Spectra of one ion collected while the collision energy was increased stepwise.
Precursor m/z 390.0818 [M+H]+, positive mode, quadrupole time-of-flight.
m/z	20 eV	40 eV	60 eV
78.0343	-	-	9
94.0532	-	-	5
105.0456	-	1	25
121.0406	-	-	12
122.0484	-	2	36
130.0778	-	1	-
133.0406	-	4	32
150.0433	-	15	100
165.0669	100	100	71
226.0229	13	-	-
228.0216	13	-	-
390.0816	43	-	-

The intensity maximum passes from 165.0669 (C8H9N2O2+) at low energy to 150.0433 (C7H6N2O2+) at high energy.
{"formula": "C18H20BrN3O2", "smiles": "COc1ccc(NC(=O)N2CC(Cc3ccccc3Br)C2)c(C)n1"}
